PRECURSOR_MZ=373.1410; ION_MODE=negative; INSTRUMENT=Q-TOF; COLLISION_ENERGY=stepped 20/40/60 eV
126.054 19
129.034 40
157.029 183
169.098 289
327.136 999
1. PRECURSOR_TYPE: [M+HCOO]-
2. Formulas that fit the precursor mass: C18H20N2O4 (+1.5 ppm), C12H29N2O2PS2 (+6.1 ppm), C8H22Cl2N10 (+6.7 ppm); 49 CHNOPSFCl formulas within 10 ppm
3. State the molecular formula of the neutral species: C18H20N2O4
4. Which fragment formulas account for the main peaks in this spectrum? 327.136 C18H19N2O4-, 169.098 C8H13N2O2-, 157.029 C10H5O2-
5. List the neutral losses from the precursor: CH2O2 (formic acid from the adduct) to 327.136
6. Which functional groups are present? amide, benzene ring, pyrrolidine, furan
7. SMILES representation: NC(=O)C12CCOCC1CN(C(=O)Cc1cc3ccccc3o1)C2
8. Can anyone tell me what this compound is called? (3aR,7aR)-2-[2-(1-benzofuran-2-yl)acetyl]-octahydropyrano[3,4-c]pyrrole-7a-carboxamide
